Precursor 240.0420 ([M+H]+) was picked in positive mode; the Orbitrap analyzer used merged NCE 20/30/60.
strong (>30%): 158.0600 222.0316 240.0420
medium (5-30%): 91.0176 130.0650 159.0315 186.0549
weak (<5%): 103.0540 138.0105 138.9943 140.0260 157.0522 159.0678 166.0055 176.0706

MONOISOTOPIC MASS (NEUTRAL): 239.0349. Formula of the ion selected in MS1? C11H11ClNO3+. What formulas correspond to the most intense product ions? 222.0316 C11H9ClNO2+, 186.0549 C11H8NO2+, 159.0678 C10H9NO+, 159.0315 C9H5NO2+, 158.0600 C10H8NO+, 138.0105 C7H5ClN+, 130.0650 C9H8N+, 91.0176 C6H3O+. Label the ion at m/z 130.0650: C9H8N+. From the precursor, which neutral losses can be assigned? H2O (water) to 222.0316. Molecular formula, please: C11H10ClNO3. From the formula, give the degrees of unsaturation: 7. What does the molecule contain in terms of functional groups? carboxylic acid, lactam, benzene ring, aryl chloride. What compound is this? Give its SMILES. O=C(O)c1ccc(Cl)c(N2CCCC2=O)c1.
